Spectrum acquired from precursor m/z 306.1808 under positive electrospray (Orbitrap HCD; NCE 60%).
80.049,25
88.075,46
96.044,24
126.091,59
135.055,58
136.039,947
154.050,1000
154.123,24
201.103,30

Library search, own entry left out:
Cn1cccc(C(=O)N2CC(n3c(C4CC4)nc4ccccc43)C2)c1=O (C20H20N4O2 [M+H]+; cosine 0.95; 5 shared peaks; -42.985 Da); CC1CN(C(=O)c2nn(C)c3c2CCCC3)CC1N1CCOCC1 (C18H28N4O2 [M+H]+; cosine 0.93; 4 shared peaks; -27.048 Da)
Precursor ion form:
[M+H]+
Neutral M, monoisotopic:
305.1739
Molecular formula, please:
C16H23N3O3
Functional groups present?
amide; tertiary amine; pyridine; morpholine
Annotated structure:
Cn1cccc(C(=O)NCC2(N3CCOCC3)CCC2)c1=O
